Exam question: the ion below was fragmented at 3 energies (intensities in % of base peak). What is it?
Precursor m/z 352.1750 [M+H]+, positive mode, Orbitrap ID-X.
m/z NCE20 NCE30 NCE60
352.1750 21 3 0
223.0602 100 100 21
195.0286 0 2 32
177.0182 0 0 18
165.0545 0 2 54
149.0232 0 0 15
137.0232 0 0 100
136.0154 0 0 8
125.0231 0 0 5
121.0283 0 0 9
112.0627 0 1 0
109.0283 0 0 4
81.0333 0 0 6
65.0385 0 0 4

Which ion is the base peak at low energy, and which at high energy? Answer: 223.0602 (C11H11O5+) and 137.0232 (C7H5O3+), respectively.
- Formula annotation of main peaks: 223.0602 C11H11O5+, 195.0286 C9H7O5+, 177.0182 C9H5O4+, 165.0545 C9H9O3+, 149.0232 C8H5O3+, 137.0232 C7H5O3+
- Neutral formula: C18H25NO6
- Predicted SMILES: CCOc1cc(C(=O)N(C)CC2CCCCO2)ccc1OCC(=O)O
